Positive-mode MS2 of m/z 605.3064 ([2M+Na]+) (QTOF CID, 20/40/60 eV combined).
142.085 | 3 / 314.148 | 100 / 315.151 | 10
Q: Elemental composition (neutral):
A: C15H21N3O3
Q: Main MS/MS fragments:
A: 314.148 C15H21N3NaO3+; 142.085 C5H13NNaO2+
Q: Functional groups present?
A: alcohol; methoxy; nitrile; urea; benzene ring
Q: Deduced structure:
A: N(CC(C)(O)COC)C(=O)NC(C)c1cccc(C#N)c1
